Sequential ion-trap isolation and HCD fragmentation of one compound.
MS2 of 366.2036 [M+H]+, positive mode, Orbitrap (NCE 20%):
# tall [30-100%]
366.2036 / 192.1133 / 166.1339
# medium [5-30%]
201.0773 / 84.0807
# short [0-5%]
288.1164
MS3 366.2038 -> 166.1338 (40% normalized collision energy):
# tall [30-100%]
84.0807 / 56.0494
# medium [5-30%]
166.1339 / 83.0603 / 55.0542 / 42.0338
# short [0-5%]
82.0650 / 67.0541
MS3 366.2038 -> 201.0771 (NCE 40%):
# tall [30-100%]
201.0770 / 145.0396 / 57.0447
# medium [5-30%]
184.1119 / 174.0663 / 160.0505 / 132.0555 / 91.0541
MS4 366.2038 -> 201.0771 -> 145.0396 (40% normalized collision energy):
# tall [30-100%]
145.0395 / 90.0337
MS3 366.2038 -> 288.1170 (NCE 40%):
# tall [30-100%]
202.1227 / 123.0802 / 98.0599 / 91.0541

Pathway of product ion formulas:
C19H24N7O+ -(C10H8N4O)-> C9H16N3+
C19H24N7O+ -(C9H15N3)-> C10H9N4O+ -(C2H4N2)-> C8H5N2O+
- Elemental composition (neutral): C19H23N7O
- What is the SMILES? Cc1[nH]ncc1C1CCN(C(=O)Nc2cccc(-c3ncn(C)n3)c2)CC1
